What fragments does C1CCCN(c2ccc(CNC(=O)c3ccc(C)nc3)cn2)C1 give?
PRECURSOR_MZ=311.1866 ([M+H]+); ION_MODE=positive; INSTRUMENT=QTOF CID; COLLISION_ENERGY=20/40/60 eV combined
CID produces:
strong (>30%): 175.124 [C11H15N2+] 311.187 [C18H23N4O+]
medium (5-30%): 92.050 [C6H6N+] 107.061 [C6H7N2+] 119.063 120.045 [C7H6NO+] 137.072 [C7H9N2O+]
